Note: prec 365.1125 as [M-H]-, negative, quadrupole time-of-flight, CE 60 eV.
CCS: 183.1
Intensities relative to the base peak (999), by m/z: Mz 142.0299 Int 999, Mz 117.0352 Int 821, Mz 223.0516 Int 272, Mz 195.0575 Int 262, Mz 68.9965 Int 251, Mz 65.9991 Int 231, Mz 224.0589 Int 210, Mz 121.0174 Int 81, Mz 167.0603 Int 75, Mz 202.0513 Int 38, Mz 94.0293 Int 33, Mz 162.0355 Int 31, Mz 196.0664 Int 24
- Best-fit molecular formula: C18H17F3N2O3
- Which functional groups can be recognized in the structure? amide, lactam, benzene ring, furan, trifluoromethyl
- Molecular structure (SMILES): O=C(NC(c1ccccc1)C(F)(F)F)C1CC(=O)N(Cc2ccco2)C1
- Proper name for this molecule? 1-[(furan-2-yl)methyl]-5-oxo-N-(2,2,2-trifluoro-1-phenylethyl)pyrrolidine-3-carboxamide
